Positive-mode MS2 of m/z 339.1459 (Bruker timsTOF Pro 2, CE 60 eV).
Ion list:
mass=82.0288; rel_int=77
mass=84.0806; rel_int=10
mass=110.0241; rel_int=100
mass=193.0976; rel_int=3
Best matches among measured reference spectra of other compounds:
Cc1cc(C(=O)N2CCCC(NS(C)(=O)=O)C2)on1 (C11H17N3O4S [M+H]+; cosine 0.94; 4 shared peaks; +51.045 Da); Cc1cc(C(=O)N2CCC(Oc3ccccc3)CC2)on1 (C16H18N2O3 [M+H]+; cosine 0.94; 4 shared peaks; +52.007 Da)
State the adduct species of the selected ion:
[M+H]+
Which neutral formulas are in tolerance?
C18H18N4O3 (+2.2 ppm), C17H23ClN2O3 (-3.2 ppm), C13H18F4N4O2 (+6.0 ppm); 53 CHNOPSFCl formulas within 10 ppm
Which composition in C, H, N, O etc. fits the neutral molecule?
C18H18N4O3
Fragment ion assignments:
110.0241 C5H4NO2+, 84.0806 C5H10N+, 82.0288 C4H4NO+
What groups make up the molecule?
amide, benzene ring, piperidine
Identify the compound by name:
1-(3-methyl-1,2-oxazole-5-carbonyl)-2-(3-phenyl-1,2,4-oxadiazol-5-yl)piperidine
Structure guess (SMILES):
Cc1cc(C(=O)N2CCCCC2c2nc(-c3ccccc3)no2)on1
